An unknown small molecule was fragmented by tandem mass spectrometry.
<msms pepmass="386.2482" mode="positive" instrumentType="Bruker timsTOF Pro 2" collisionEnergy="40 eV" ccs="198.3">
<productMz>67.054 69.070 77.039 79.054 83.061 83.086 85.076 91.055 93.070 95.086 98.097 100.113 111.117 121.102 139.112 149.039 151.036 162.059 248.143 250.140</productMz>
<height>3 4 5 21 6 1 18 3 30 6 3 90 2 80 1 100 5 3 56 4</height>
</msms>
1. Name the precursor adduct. [M+H]+
2. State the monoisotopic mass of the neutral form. 385.2399
3. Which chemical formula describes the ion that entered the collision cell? C19H36N3O3S+
4. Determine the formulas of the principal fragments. 121.102 C9H13+, 100.113 C6H14N+, 93.070 C7H9+
5. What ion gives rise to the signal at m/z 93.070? C7H9+
6. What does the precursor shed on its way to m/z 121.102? C10H23N3O3S
7. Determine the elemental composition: C19H35N3O3S
8. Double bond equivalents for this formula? 4
9. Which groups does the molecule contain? amide, sulfonamide, piperazine
10. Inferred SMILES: O=C(CCC1CCCCC1)N1CCN(S(=O)(=O)N2CCCCCC2)CC1
